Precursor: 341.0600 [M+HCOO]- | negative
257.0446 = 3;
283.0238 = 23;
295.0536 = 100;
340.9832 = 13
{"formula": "C10H11F3N2O5", "fragments": "295.0536 C10H10F3N2O5-", "instrument": "Orbitrap ID-X", "collision_energy": "15% (normalized)"}
